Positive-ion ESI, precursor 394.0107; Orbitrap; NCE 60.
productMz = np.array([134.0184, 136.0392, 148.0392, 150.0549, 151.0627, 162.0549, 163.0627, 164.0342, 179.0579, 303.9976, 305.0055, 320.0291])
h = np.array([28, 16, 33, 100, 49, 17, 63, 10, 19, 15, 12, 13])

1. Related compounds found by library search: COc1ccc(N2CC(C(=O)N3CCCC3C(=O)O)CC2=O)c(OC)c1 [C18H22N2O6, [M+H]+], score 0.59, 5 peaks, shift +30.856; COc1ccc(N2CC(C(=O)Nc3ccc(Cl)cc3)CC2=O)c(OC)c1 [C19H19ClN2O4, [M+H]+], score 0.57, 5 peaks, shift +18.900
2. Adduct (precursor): [M+H]+
3. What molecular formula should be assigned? C17H16BrNO3S
4. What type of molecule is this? Methoxybenzenes
5. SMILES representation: COc1ccc(N2C(=O)CSC2c2cccc(Br)c2)c(OC)c1
